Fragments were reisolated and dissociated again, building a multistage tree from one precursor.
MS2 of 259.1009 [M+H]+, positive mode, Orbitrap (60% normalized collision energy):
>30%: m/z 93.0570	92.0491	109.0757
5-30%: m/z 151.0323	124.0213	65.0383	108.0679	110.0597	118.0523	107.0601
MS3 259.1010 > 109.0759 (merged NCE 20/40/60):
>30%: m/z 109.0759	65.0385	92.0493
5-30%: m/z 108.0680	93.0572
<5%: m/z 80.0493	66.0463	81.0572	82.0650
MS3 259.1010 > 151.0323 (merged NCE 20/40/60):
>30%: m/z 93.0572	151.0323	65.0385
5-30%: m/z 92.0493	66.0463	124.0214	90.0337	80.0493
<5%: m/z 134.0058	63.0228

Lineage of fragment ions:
C13H15N4S+ -(C7H6N2S)-> C6H9N2+
C13H15N4S+ -(C6H8N2)-> C7H7N2S+
formula: C13H14N4S
smiles: c1cc(NC(S)=Nc2ccc(N)cc2)ccc1N
name: 1,3-bis(4-aminophenyl)thiourea
